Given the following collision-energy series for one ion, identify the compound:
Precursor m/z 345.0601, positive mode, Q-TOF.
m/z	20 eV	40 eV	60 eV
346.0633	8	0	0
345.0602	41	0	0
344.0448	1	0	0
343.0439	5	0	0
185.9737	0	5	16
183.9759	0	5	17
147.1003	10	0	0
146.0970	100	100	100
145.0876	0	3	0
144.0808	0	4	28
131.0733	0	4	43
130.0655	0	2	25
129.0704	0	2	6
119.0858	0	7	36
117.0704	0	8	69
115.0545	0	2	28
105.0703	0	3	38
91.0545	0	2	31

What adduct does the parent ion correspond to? [M+H]+. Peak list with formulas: 183.9759 C7H7BrN+; 146.0970 C10H12N+; 144.0808 C10H10N+; 131.0733 C9H9N+; 130.0655 C9H8N+; 119.0858 C9H11+; 117.0704 C9H9+; 115.0545 C9H7+. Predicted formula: C17H17BrN2O. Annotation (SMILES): O=C(CN1CCc2ccccc2C1)Nc1cccc(Br)c1.
